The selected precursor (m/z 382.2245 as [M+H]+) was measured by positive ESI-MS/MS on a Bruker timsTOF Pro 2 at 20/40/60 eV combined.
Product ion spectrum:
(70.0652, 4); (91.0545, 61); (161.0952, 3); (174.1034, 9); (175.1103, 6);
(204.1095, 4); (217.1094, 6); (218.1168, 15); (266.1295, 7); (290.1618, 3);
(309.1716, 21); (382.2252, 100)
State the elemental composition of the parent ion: C21H28N5O2+. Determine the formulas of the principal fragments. 309.1716 C18H21N4O+; 174.1034 C10H12N3+; 91.0545 C7H7+. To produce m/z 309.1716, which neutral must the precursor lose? C3H7NO. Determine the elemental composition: C21H27N5O2. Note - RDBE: 11. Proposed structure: CN(C)C(=O)CN1CCN(c2ccnc(C(=O)NCc3ccccc3)c2)CC1.
